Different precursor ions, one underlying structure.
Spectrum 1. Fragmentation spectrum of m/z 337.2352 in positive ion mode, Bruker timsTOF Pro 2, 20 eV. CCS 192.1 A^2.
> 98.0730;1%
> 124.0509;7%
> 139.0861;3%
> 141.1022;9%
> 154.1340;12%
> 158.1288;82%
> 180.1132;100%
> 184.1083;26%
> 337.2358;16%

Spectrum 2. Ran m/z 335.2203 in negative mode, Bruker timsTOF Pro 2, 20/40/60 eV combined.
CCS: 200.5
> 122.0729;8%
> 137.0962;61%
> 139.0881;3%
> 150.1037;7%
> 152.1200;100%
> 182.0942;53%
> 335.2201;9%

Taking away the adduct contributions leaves 336.2279 from 337.2352 as [M+H]+; 336.2276 from 335.2203 as [M-H]-.
Formula: C16H28N6O2
Fragments: from the [M+H]+ precursor, 184.1083 C8H14N3O2+, 180.1132 C9H14N3O+, 158.1288 C7H16N3O+, 154.1340 C8H16N3+, 141.1022 C7H13N2O+
Smiles: Cn1nc(C(C)(C)C)cc1NC(=O)NC1CCN(CC(N)=O)CC1
Name: 2-(4-{[(3-tert-butyl-1-methyl-1H-pyrazol-5-yl)carbamoyl]amino}piperidin-1-yl)acetamide
